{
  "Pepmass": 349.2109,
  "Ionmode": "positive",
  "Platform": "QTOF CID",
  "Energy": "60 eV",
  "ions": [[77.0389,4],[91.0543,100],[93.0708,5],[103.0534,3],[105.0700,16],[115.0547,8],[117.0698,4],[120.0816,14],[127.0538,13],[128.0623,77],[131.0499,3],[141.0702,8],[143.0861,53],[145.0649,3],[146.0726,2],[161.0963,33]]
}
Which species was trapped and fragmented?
[M+H]+
Propose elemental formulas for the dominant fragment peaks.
161.0963 C11H13O+, 143.0861 C11H11+, 128.0623 C10H8+
Which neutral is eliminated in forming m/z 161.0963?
C8H16N2O3
What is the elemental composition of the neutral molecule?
C19H28N2O4
Determine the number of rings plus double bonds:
7
What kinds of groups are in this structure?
carboxylic acid, amide, tertiary amine, benzene ring, morpholine
Translate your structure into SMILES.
O=C(O)CN(C)CC1CN(C(=O)c2ccccc2C(C)(C)C)CCO1
